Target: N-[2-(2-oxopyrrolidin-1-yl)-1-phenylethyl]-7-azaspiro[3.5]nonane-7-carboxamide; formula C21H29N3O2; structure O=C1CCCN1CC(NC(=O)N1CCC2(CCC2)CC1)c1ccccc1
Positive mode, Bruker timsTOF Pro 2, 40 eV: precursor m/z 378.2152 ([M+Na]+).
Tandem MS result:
strong (>30%): 253.0957 [C13H14N2NaO2+] 378.2167 [C21H29N3NaO2+]
medium (5-30%): 188.1082 [C12H14NO+] 210.0900 [C12H13NNaO+] 350.1849 [C19H25N3NaO2+]
